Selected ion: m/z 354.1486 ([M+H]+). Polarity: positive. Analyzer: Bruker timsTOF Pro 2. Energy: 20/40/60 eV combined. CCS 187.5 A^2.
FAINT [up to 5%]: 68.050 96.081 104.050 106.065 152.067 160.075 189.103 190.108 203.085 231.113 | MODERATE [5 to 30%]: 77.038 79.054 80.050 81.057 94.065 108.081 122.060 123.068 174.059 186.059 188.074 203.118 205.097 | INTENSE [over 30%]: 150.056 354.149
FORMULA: C16H23N3O4S
GROUPS: amide; sulfone; tertiary amine; pyridine; pyrrolidine
SMILES: CCc1cc(C(=O)NC2C3CC2N(CCS(C)(=O)=O)C3)cc(=O)[nH]1
NAME: 6-ethyl-N-[2-(2-methanesulfonylethyl)-2-azabicyclo[2.1.1]hexan-5-yl]-2-oxo-1,2-dihydropyridine-4-carboxamide
